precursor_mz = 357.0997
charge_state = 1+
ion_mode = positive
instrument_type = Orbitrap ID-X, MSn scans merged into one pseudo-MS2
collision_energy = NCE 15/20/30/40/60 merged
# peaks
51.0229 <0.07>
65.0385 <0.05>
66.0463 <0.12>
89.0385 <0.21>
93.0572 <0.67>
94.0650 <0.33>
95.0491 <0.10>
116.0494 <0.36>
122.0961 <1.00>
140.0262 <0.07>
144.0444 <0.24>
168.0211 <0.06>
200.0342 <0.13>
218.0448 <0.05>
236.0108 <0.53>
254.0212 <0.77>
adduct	[M+H]+
neutral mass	356.0928
formula	C19H17ClN2O3
class	Benzenoids > Benzene and substituted derivatives > Anilides
name	Laquinimod
smiles	CCN(C(=O)c1c(O)c2c(Cl)cccc2n(C)c1=O)c1ccccc1
